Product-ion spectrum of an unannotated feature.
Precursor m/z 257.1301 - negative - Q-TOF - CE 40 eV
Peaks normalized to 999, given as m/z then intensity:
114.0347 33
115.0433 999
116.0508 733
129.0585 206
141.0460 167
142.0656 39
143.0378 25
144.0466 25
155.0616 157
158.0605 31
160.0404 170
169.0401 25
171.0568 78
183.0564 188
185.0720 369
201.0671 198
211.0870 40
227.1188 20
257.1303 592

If [M-H]- is correct, the neutral compound is 257.1301 + 1.0073 = 258.1374 Da.
Filtering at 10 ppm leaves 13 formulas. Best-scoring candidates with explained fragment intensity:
C6H20FN6O2P +1.7 ppm, 90%
C15H18N2O2 +2.1 ppm, 100%
C8H15FN8O +8.1 ppm, 94%
C15H18N2O2 was retained as the molecular formula: +2.1 ppm, RDBE 8, best fragment agreement.
Observed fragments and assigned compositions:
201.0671 C11H9N2O2-, loss of C4H8
185.0720 C11H9N2O-, loss of C4H8O
183.0564 C11H7N2O-, loss of C4H10O
155.0616 C10H7N2-, loss of C5H10O2
141.0460 C9H5N2-, loss of C6H12O2
116.0508 C8H6N-, loss of C7H11NO2
115.0433 C8H5N-, loss of C7H12NO2
Answer: C15H18N2O2, CC1(C)COCCN1C(=O)c1cccc2[nH]ccc12
